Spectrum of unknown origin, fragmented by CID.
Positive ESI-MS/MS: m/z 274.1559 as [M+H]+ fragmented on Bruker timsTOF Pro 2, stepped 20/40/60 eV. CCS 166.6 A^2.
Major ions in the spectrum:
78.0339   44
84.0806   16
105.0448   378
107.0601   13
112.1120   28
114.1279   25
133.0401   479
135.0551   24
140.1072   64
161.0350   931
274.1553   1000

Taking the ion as [M+H]+, the neutral mass is 274.1559 - 1.0073 = 273.1486 Da.
Tolerance 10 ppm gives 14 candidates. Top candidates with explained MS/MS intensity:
C8H19N9S +0.8 ppm, 72%
C15H19N3O2 +3.3 ppm, 100%
C10H20ClN7 +6.4 ppm, 78%
The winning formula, C15H19N3O2, shows a +3.3 ppm deviation and RDBE 8.
Reading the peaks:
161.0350 C8H5N2O2+, loss of C7H15N
140.1072 C8H14NO+, loss of C7H6N2O
133.0401 C7H5N2O+, loss of C8H15NO
105.0448 C6H5N2+, loss of C9H15NO2
78.0339 C5H4N+, loss of C10H16N2O2
Structural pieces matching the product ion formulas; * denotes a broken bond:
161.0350 *C(=O)c1ccc2[nH]c(=O)[nH]c2c1
140.1072 *C(=O)N1CCCCCCC1
133.0401 *c1ccc2[nH]c(=O)[nH]c2c1
The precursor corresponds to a C15H19N3O2 species with structure C1CCCCCCN1C(=O)c1ccc2[nH]c(=O)[nH]c2c1.
